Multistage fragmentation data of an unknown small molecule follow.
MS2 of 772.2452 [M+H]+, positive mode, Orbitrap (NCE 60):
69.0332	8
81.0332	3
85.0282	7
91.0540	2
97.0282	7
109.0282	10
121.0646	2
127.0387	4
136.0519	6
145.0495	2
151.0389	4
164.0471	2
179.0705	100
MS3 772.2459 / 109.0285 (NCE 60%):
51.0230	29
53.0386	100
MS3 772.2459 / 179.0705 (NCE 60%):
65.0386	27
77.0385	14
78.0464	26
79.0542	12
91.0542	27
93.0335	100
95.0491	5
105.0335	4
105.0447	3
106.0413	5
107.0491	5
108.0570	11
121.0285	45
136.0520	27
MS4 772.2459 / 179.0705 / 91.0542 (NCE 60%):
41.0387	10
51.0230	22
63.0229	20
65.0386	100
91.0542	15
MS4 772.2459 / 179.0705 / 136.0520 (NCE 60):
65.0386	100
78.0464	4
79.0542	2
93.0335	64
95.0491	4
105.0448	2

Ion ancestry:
C37H42NO17+, minus C31H37NO15 gives C6H5O2+
C37H42NO17+, minus C27H31NO14 gives C10H11O3+, minus C3H4O3 gives C7H7+
C37H42NO17+, minus C27H31NO14 gives C10H11O3+, minus C2H3O gives C8H8O2+
Suggest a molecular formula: C37H41NO17
To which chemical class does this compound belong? Hydrolyzable tannins
Compound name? Amidepsine H
Report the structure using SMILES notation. COc1cc(C)c(C(=O)Oc2cc(C)c(C(=O)Oc3cc(C)c(C(=O)NC(C)C(=O)O)c(O)c3)c(OC3OC(CO)C(O)C(O)C3OC(C)=O)c2)c(OC)c1
